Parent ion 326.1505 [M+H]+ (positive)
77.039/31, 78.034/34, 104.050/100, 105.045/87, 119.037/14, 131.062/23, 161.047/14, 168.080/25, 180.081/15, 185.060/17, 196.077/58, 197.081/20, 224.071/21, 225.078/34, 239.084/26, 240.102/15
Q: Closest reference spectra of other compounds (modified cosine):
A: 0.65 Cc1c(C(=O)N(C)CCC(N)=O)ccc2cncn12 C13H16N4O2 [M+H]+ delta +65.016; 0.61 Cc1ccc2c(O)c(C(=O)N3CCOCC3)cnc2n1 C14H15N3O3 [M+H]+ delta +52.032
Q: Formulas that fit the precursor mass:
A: C10H21ClFN7O2 (+0.9 ppm), C18H19N3O3 (+1.8 ppm), C17H24ClNO3 (-3.8 ppm), C11H16FN9O2 (+6.5 ppm), C13H25F2N3S2 (-7.9 ppm); 37 CHNOPSFCl formulas within 10 ppm
Q: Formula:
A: C18H19N3O3
Q: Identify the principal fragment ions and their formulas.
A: 225.078 C14H11NO2+, 196.077 C13H10NO+, 105.045 C6H5N2+, 104.050 C7H6N+, 78.034 C5H4N+
Q: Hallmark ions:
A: 77.039 = phenyl
Q: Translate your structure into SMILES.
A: CCN1C(=O)NC2CC1(c1cccnc1)Oc1c(OC)cccc12
Q: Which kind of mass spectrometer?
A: Bruker timsTOF Pro 2
Q: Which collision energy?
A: 60 eV
Q: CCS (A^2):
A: 178.4
